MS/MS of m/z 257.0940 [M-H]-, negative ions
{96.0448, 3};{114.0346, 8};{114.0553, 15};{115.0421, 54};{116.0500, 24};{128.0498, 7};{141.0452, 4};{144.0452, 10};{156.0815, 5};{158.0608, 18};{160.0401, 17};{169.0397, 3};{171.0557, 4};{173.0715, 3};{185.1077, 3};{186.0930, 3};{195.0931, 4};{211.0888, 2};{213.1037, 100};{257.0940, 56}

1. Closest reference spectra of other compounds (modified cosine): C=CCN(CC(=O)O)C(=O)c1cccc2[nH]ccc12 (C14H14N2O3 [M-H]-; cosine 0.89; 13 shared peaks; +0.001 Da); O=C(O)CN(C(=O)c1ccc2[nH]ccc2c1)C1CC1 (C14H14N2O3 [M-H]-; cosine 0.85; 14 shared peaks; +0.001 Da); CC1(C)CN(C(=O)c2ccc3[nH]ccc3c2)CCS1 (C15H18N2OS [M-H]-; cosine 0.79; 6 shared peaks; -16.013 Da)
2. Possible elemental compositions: C11H21ClF2S (-3.0 ppm), C14H14N2O3 (+3.2 ppm), C8H15N6O2P (+7.2 ppm); 25 CHNOPSFCl formulas within 10 ppm
3. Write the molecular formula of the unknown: C14H14N2O3
4. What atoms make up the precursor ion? C14H13N2O3-
5. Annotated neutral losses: CO2 (carbon dioxide) to 213.1037
6. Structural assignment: O=C(O)CN(C(=O)c1cccc2[nH]ccc12)C1CC1
7. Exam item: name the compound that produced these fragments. 2-[N-cyclopropyl-1-(1H-indol-4-yl)formamido]acetic acid
8. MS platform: Bruker timsTOF Pro 2
9. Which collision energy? 20/40/60 eV combined
10. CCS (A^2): 154.1
